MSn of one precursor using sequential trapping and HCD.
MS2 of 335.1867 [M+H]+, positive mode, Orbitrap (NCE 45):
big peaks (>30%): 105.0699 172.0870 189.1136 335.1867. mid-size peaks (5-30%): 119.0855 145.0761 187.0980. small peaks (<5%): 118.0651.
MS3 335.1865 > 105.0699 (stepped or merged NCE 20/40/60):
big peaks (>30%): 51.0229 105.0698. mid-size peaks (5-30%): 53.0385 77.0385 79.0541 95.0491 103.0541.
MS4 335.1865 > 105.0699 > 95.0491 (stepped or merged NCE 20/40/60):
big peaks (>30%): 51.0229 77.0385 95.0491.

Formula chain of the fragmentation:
C20H23N4O+ -(C12H14N4O)-> C8H9+
Molecular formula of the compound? C20H22N4O. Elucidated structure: Cc1ccccc1CCC(=O)NCc1cncc(-c2ccnn2C)c1.
